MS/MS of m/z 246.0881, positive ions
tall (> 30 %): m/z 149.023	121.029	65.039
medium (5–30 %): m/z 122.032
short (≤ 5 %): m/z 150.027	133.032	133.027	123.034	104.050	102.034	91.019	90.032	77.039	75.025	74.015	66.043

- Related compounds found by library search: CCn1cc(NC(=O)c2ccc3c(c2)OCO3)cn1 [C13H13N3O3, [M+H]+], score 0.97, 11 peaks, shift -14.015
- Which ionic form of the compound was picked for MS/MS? [M+H]+
- What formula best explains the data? C12H11N3O3
- Ion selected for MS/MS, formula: C12H12N3O3+
- Which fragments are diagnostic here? 77.039 = phenyl
- Enter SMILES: Cn1cc(NC(=O)c2ccc3c(c2)OCO3)cn1
- Molecule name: N-(1-methyl-1H-pyrazol-4-yl)-1,3-dioxaindane-5-carboxamide
- Which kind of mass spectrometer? Bruker timsTOF Pro 2
- Which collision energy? 60 eV
- Collision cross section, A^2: 158.7
